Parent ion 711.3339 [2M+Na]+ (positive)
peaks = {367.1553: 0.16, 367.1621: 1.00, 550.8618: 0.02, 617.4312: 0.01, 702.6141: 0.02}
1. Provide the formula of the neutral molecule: C19H24N2O4
2. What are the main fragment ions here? 367.1621 C19H24N2NaO4+
3. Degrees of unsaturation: 9
4. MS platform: Bruker timsTOF Pro 2
5. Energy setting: 40 eV
6. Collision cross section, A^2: 257.2
